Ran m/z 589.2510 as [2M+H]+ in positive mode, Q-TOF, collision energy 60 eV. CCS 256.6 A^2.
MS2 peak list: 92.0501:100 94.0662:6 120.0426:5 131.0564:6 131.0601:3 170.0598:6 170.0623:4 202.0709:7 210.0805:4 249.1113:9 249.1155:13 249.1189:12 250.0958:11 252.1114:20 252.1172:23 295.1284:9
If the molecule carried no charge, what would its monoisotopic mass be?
294.1229
Molecular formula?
C15H14N6O
Resolved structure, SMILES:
Cc1cccc(C(=O)Nc2cccc(-n3nnnc3C)c2)n1
